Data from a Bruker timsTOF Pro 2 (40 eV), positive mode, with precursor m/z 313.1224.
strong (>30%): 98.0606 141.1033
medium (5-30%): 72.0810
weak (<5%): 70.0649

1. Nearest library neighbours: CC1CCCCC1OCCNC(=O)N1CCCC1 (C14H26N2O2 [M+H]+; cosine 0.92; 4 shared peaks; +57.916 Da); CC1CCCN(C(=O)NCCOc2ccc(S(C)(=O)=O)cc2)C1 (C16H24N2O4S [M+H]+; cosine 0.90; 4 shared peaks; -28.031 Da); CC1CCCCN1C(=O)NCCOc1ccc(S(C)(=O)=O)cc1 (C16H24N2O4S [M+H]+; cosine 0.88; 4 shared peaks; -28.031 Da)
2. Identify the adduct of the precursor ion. [M+H]+
3. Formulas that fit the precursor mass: C9H15F3N6O3 (-2.1 ppm), C14H20N2O4S (+2.4 ppm), C19H17FO3 (-3.4 ppm), C13H25ClO4S (-3.5 ppm), C12H17FN6OS (-5.6 ppm); 49 CHNOPSFCl formulas within 10 ppm
4. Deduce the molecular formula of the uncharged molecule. C14H20N2O4S
5. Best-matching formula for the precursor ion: C14H21N2O4S+
6. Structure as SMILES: CS(=O)(=O)c1ccc(OCCNC(=O)N2CCCC2)cc1
